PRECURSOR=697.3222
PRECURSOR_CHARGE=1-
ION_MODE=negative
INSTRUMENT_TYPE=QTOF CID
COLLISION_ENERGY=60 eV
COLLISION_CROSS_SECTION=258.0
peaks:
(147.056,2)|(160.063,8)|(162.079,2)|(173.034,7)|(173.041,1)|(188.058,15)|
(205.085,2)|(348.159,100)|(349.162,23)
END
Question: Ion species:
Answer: [2M-H]-
Question: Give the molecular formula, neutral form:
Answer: C18H19N7O
Question: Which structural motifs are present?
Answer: amide, benzene ring, indole, imidazole, pyrimidine
Question: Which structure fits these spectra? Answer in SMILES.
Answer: CN(CC(=O)NCCc1c[nH]c2ccccc12)c1ncnc2nc[nH]c12
